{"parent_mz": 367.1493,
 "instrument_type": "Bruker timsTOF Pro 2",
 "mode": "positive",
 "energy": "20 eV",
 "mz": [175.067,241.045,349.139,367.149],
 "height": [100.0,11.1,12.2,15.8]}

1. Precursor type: [M+H]+
2. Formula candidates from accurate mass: C18H23FN2O3S (+1.9 ppm), C10H19FN8O6 (+2.4 ppm), C13H19ClN10O (-3.2 ppm), C20H21F3O3 (-6.2 ppm), C11H24F2N2O9 (-8.1 ppm); 96 CHNOPSFCl formulas within 10 ppm
3. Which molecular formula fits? C18H23FN2O3S
4. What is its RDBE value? 8
5. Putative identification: 1-cyclohexyl-2-{[1-(4-fluorophenyl)-1H-pyrazol-3-yl]methanesulfonyl}ethan-1-ol
6. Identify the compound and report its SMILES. O=S(=O)(Cc1ccn(-c2ccc(F)cc2)n1)CC(O)C1CCCCC1
